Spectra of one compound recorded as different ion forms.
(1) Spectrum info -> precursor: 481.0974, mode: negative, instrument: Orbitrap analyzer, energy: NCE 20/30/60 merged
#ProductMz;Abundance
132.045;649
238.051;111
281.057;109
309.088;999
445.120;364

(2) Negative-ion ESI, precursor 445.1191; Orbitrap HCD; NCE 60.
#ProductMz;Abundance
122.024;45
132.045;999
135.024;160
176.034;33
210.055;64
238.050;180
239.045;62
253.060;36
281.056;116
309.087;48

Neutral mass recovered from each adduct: 446.1280 from 481.0974 as [M+Cl]-; 446.1264 from 445.1191 as [M-H]-.
- Write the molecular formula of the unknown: C25H19FN2O5
- Note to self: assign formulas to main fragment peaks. from the [M+Cl]- precursor, 445.120 C25H18FN2O5-, 309.088 C17H13N2O4-, 281.057 C15H9N2O4-, 238.051 C14H8NO3-, 132.045 C8H6NO-
- What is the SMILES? O=C(Cc1ccc(F)cc1)Nc1c(C(=O)Nc2ccc3c(c2)OCCO3)oc2ccccc12
